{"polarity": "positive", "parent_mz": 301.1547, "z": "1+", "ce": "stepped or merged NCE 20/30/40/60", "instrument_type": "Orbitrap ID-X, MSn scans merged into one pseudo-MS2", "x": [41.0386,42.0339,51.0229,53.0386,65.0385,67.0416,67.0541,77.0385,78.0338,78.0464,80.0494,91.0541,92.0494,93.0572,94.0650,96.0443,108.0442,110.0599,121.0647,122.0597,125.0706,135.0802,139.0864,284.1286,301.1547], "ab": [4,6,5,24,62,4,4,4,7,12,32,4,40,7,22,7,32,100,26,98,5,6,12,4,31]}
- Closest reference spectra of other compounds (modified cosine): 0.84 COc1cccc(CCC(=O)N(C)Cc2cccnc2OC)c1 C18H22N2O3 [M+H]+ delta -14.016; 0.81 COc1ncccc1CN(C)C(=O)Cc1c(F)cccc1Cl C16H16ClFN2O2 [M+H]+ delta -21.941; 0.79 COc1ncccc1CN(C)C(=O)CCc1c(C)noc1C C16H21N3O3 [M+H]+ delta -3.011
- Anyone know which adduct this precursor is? [M+H]+
- Mass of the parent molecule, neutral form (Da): 300.1474
- Predicted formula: C17H20N2O3
- Precursor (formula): C17H21N2O3+
- Major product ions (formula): 122.0597 C7H8NO+; 121.0647 C8H9O+; 110.0599 C6H8NO+; 108.0442 C6H6NO+; 94.0650 C6H8N+; 92.0494 C6H6N+; 80.0494 C5H6N+; 65.0385 C5H5+
- Which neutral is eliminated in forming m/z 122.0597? C10H13NO2
- Putative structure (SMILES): COc1ccc(CCC(=O)NCc2cccnc2OC)cc1
- Compound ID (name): 3-(4-methoxyphenyl)-N-[(2-methoxypyridin-3-yl)methyl]propanamide
